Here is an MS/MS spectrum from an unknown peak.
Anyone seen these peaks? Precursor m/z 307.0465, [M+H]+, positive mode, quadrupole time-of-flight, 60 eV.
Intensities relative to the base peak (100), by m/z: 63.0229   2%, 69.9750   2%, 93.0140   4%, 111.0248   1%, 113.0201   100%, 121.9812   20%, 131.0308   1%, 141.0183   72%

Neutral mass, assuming [M+H]+: 307.0465 - 1.0073 = 306.0392 Da.
There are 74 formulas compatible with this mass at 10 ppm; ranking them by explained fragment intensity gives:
C15H12ClFN2S -0.5 ppm, 100%
C13H8F2N4OS +1.7 ppm, 100%
C10H9F3N4O2S -2.0 ppm, 100%
Coverage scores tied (C13H8F2N4OS, C15H12ClFN2S); formula set to C13H8F2N4OS (+1.7 ppm, RDBE 11).
Consistent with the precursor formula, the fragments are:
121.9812 C4N3S+, loss of C9H9F2NO
113.0201 C6H3F2+, loss of C7H6N4OS
93.0140 C6H2F+, loss of C7H7FN4OS
The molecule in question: N-{5-cyano-2H,3H-imidazo[2,1-b][1,3]thiazol-6-yl}-2,3-difluorobenzamide (C13H8F2N4OS), SMILES C(=O)(Nc1nc2n(c1C#N)CCS2)c1cccc(F)c1F.
